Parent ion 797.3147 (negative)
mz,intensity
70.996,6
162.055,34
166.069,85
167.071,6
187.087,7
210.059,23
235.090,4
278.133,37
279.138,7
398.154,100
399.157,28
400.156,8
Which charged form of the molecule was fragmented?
[2M-H]-
Neutral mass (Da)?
399.1617
What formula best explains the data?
C21H25N3O3S
Precursor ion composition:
C42H49N6O6S2-
Q: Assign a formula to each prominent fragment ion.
398.154 C21H24N3O3S-; 278.133 C14H20N3OS-; 235.090 C12H15N2OS-; 166.069 C9H12NS-; 162.055 C9H8NO2-
Assigned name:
2-[4-(2-cyclopentyl-4-methyl-1,3-thiazole-5-carbonyl)piperazine-1-carbonyl]phenol
Structure, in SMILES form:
c1ccc(O)c(C(=O)N2CCN(C(=O)c3sc(C4CCCC4)nc3C)CC2)c1
Which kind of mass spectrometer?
Bruker timsTOF Pro 2
Which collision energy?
60 eV
Collision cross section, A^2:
274.2
